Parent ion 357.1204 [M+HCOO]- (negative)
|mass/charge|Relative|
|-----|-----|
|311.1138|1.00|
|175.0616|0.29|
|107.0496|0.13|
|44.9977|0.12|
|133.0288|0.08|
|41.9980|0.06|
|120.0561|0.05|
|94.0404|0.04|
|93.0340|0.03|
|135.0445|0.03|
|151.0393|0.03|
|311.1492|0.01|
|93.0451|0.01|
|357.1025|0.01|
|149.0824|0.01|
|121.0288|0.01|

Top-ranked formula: C16H16N4O3. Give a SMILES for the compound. O=C(Cc1ccc2c(c1)OCO2)N1CC(Nc2ccncn2)C1. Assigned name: 2-(2H-1,3-benzodioxol-5-yl)-1-{3-[(pyrimidin-4-yl)amino]azetidin-1-yl}ethan-1-one. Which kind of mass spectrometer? Orbitrap ID-X. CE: merged NCE 15/20/60.
